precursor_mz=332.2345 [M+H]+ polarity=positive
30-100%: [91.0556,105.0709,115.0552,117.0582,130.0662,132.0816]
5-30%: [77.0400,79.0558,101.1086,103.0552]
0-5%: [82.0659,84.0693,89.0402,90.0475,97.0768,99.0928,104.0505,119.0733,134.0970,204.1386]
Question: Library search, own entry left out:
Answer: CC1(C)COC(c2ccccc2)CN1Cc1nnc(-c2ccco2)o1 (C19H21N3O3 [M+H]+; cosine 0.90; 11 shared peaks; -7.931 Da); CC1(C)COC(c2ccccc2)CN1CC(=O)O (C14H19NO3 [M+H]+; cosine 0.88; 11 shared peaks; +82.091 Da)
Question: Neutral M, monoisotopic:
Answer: 331.2260
Question: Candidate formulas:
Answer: C18H34ClNO2 (-1.8 ppm), C19H29N3O2 (+3.8 ppm), C14H30ClN7 (+6.3 ppm); 13 CHNOPSFCl formulas within 10 ppm
Question: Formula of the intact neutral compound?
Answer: C19H29N3O2
Question: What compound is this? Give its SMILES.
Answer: CN1CCN(C(=O)CN2CC(c3ccccc3)OCC2(C)C)CC1
Question: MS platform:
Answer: Bruker timsTOF Pro 2
Question: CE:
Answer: 60 eV
